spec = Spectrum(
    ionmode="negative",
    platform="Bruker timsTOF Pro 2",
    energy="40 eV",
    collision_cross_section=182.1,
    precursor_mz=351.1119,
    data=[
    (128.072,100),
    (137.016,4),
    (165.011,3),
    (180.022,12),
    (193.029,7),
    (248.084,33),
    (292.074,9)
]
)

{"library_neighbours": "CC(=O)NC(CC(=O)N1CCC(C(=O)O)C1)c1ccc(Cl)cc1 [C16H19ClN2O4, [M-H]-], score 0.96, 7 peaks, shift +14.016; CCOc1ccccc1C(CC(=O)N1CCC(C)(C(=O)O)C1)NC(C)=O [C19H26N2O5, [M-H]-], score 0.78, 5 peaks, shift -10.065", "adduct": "[M-H]-", "formula": "C17H21ClN2O4", "fragments": "292.074 C15H15ClNO3-, 248.084 C14H15ClNO-, 180.022 C9H7ClNO-, 137.016 C8H6Cl-, 128.072 C6H10NO2-", "smiles": "CC(=O)NC(CC(=O)N1CCC(C)(C(=O)O)C1)c1ccc(Cl)cc1", "name": "1-[3-(4-chlorophenyl)-3-acetamidopropanoyl]-3-methylpyrrolidine-3-carboxylic acid"}
